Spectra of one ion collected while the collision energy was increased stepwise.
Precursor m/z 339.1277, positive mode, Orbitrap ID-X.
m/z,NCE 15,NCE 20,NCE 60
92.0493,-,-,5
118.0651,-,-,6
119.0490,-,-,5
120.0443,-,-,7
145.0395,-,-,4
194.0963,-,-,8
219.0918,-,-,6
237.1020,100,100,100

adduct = [M+H]+
fragments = 237.1020 C15H13N2O+
formula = C18H18N4OS
smiles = CCNC(=S)Nn1c(-c2ccc(C)cc2)nc2ccccc2c1=O
name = N-ethyl-N'-(2-(4-methylphenyl)-4-oxo-3(4H)-quinazolinyl)thiourea
